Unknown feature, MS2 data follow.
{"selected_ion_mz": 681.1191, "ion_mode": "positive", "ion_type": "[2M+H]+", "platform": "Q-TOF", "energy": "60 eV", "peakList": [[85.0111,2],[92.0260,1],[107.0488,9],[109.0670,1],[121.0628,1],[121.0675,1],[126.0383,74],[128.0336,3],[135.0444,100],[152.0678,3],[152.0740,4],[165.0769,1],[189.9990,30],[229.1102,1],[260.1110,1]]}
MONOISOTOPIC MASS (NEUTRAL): 340.0551
Annotated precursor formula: C28H33N4O8S4+
Which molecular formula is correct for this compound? C14H16N2O4S2
DBE: 8
What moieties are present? amide; methoxy; sulfonamide; benzene ring; thiophene
Propose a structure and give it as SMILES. c1c(OC)cccc1C(=O)NCc1ccc(S(=O)(=O)NC)s1
Structure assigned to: 3-methoxy-N-{[5-(methylsulfamoyl)thiophen-2-yl]methyl}benzamide
